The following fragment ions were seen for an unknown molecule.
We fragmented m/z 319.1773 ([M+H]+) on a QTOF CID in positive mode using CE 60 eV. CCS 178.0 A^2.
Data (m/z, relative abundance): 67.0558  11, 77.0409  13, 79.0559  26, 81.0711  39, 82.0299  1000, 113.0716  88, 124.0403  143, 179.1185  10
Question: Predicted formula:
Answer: C16H22N4O3
Question: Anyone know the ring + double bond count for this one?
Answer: 8
Question: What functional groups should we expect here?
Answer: amide
Question: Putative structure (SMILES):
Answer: CCc1nnc(CC2CCC(NC(=O)c3c(C)noc3C)C2)o1
